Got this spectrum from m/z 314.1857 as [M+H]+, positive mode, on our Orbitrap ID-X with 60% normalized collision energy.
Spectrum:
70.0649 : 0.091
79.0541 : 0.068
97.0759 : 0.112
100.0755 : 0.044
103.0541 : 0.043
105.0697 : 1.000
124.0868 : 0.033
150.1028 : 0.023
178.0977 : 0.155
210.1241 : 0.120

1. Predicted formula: C18H23N3O2
2. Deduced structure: COCc1cc(=O)n(Cc2ccccc2C)c(N2CCCC2)n1
